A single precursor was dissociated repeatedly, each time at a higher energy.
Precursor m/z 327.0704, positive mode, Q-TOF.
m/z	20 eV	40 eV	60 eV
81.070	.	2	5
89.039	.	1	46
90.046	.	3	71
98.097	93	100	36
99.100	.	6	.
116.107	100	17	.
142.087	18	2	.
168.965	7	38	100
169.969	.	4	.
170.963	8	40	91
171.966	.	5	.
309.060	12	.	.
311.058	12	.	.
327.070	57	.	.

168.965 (C7H6Br+) becomes the base peak at high energy, while 116.107 (C6H14NO+) holds that role at low energy.
ADDUCT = [M+H]+
FORMULA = C14H19BrN2O2
SMILES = CC1CCN(C(=O)NCc2ccc(Br)cc2)CC1O
